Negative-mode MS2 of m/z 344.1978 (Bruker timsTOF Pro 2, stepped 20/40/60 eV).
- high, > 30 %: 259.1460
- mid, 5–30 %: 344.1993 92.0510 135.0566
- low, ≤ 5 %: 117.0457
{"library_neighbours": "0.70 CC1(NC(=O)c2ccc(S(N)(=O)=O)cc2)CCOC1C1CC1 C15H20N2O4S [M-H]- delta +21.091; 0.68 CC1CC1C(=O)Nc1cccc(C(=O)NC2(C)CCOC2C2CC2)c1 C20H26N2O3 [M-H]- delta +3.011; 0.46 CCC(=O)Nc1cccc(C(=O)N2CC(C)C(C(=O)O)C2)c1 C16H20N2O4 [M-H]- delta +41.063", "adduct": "[M-H]-", "formula": "C19H27N3O3", "smiles": "CC(C)NC(=O)Nc1cccc(C(=O)NC2(C)CCOC2C2CC2)c1"}
